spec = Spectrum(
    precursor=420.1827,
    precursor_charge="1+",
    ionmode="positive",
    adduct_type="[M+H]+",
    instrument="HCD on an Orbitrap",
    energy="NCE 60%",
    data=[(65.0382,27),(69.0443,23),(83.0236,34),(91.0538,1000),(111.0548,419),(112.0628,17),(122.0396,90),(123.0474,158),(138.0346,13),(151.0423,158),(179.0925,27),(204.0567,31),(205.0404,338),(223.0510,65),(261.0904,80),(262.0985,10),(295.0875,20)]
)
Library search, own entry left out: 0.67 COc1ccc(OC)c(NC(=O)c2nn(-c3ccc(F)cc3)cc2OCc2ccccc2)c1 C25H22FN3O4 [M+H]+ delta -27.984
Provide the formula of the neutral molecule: C23H22FN5O2
What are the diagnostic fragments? 91.0538 = benzyl/tropylium
Proposed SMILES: O=C(NCCCn1ccnc1)c1nn(-c2ccc(F)cc2)cc1OCc1ccccc1
